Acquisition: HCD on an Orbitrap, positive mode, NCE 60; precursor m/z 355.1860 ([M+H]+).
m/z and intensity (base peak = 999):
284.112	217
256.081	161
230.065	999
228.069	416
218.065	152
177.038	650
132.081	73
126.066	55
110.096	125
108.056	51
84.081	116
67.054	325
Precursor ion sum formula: C16H22F3N6+. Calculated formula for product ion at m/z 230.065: C8H7F3N5+. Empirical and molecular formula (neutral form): C16H21F3N6. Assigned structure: Cc1cc(N2CCCC(N3CCCC3)C2)n2nc(C(F)(F)F)nc2n1.
